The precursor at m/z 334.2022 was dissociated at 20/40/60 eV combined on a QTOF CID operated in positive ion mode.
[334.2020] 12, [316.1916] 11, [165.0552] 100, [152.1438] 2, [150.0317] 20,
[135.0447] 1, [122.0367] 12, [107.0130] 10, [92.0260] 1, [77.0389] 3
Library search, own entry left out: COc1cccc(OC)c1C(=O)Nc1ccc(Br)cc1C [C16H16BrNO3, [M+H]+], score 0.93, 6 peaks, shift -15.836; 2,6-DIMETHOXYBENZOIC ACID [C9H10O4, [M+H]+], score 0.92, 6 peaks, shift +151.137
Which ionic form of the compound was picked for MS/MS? [M+H]+
Theoretical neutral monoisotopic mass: 333.1940
Formula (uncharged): C19H27NO4
Label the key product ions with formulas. 316.1916 C19H26NO3+; 165.0552 C9H9O3+; 122.0367 C7H6O2+
Tentative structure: COc1cccc(OC)c1C(=O)N1CCCC1C1CCCCC1O
Putative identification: 2-[1-(2,6-dimethoxybenzoyl)pyrrolidin-2-yl]cyclohexan-1-ol
